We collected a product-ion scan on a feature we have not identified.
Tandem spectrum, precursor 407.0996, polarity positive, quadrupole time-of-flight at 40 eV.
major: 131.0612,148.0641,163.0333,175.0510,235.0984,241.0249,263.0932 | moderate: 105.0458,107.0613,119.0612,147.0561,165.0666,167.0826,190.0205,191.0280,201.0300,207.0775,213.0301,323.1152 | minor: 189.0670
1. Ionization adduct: [M+H]+
2. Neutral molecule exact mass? 406.0911
3. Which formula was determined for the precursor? C18H17F2N4O3S+
4. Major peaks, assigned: 323.1152 C17H15N4O3+, 263.0932 C15H11N4O+, 241.0249 C10H7F2N2OS+, 207.0775 C10H11N2O3+
5. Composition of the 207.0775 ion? C10H11N2O3+
6. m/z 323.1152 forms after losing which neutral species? CH2F2S
7. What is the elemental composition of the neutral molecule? C18H16F2N4O3S
8. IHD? 12
9. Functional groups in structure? ester, amide, methoxy, thioether, benzene ring, pyridine, imidazole
10. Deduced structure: COC(=O)C(NC(=O)Cn1c(SC(F)F)nc2ccccc21)c1ccccn1
